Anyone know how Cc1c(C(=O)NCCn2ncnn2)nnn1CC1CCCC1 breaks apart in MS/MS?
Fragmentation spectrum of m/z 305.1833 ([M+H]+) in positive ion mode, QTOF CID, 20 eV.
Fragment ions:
305.183	7	C13H21N8O+
277.178	11
249.158	3	C10H17N8+
235.156	100	C12H19N4O+
234.135	15
207.150	7
192.114	7	C10H14N3O+
150.128	4
136.112	6
126.067	2	C5H8N3O+
125.071	5
83.086	5	C6H11+
Ion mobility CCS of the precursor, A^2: 174.0
